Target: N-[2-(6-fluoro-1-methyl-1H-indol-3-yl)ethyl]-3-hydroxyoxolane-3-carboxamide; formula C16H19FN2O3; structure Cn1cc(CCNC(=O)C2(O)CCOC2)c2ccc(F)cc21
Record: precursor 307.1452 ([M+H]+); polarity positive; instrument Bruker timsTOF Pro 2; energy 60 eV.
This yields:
MZ	Abund	Ion
108.038	0.03
109.045	0.16	C7H6F+
115.055	0.13	C9H7+
128.062	0.03	C10H8+
133.046	0.21	C9H6F+
134.052	0.11
135.048	0.12	C8H6FN+
135.061	0.10
136.058	0.03	C8H7FN+
148.056	0.05	C9H7FN+
149.064	0.03	C9H8FN+
160.057	0.12	C10H7FN+
161.064	1.00	C10H8FN+
174.072	0.05	C11H9FN+
175.080	0.07	C11H10FN+
176.088	0.19	C11H11FN+
